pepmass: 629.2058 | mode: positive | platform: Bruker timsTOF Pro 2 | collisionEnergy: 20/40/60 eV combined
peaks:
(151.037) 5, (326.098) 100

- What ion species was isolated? [2M+Na]+
- What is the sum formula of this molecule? C14H16F3NO3
- Major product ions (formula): 151.037 C6H8NaO3+
- Detected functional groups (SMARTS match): carboxylic acid; amide; benzene ring; trifluoromethyl
- SMILES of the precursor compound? Cc1ccc(C(F)(F)F)cc1NC(=O)CC(C)(C)C(=O)O
- Identify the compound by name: 2,2-dimethyl-3-{[2-methyl-5-(trifluoromethyl)phenyl]carbamoyl}propanoic acid
